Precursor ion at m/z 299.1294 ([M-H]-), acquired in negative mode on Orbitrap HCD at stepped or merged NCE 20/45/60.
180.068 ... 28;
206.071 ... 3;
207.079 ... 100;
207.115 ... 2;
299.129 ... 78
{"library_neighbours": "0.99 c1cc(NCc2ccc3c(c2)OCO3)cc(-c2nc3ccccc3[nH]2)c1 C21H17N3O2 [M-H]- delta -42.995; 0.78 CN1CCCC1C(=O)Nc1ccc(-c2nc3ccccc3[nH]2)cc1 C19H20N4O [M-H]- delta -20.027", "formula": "C19H16N4", "precursor_ion": "C19H15N4-", "fragments": "207.079 C13H9N3-", "smiles": "c1cncc(CNc2cccc(-c3nc4ccccc4[nH]3)c2)c1"}
